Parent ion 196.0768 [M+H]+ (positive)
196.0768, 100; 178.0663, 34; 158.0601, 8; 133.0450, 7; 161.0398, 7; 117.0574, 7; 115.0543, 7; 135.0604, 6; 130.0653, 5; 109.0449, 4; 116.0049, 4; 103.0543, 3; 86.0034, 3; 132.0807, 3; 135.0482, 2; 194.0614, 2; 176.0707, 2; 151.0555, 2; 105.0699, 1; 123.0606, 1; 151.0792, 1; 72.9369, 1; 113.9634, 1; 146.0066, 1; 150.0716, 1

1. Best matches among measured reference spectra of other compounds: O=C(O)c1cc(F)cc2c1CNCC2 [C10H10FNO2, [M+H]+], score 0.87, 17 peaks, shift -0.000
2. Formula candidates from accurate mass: C10H10FNO2 (-0.2 ppm), C5H11ClFN5 (+4.2 ppm)
3. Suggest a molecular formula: C10H10FNO2
4. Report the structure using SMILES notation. O=C(O)c1ccc(F)c2c1CNCC2
5. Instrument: Orbitrap ID-X
6. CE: stepped or merged NCE 20/45/60
